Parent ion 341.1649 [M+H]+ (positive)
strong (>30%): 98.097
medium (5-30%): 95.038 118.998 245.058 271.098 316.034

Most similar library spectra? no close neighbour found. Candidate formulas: C15H24N4O3S (+2.1 ppm), C14H27Cl2FN4 (-6.0 ppm), C12H28N4O3S2 (-7.8 ppm); 47 CHNOPSFCl formulas within 10 ppm. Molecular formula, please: C15H24N4O3S. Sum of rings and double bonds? 6. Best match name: 2-(2-{2-[(4-methyl-1H-pyrazol-1-yl)methyl]piperidin-1-yl}-2-oxoethyl)-1lambda6,2-thiazolidine-1,1-dione. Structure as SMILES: N1(C(=O)CN2CCCS2(=O)=O)CCCCC1Cn1cc(C)cn1. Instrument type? Bruker timsTOF Pro 2. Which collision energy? 60 eV. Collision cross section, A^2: 260.2.
